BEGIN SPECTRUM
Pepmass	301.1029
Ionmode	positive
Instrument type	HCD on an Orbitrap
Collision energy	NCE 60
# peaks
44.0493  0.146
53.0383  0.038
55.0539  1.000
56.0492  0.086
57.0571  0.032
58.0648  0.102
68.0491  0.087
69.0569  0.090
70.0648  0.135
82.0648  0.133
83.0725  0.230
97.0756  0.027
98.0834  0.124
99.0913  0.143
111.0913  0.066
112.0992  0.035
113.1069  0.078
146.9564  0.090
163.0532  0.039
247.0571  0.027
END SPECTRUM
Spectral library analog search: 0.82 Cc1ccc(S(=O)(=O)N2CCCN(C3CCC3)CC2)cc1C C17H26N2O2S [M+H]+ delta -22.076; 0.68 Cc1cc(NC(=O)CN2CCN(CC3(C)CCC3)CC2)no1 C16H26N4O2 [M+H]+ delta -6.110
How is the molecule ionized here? [M+H]+
Proposed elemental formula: C13H20N2O2S2
Can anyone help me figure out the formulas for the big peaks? 99.0913 C5H11N2+; 98.0834 C5H10N2+; 83.0725 C5H9N+; 82.0648 C5H8N+; 70.0648 C4H8N+; 58.0648 C3H8N+; 55.0539 C4H7+; 44.0493 C2H6N+
SMILES: C1CCN(C2CCC2)CCN1S(=O)(=O)c1cccs1
